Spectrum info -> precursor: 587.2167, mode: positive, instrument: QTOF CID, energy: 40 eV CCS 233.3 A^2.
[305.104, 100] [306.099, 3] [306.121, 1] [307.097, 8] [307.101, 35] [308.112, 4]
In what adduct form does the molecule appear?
[2M+Na]+
What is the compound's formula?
C14H19ClN2O2
